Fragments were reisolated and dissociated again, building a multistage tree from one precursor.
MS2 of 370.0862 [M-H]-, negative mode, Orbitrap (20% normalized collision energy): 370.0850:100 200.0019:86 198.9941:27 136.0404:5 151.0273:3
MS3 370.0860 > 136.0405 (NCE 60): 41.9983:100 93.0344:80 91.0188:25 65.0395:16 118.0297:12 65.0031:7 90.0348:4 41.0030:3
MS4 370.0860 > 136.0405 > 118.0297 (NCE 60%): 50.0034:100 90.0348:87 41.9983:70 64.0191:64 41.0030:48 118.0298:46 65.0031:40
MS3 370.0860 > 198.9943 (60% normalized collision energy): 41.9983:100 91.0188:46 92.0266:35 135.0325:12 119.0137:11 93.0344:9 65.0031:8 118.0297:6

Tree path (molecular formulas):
C18H16N3O4S- -(C11H10N2O2S)-> C7H6NO2- -(H2O)-> C7H4NO-
C18H16N3O4S- -(C11H11N2)-> C7H5NO4S-
- Neutral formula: C18H17N3O4S
- Annotation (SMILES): NC(=O)c1cc(S(=O)(=O)Nc2ccc3cc(C4CC4)[nH]c3c2)ccc1O
- What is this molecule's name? CD73-IN-1
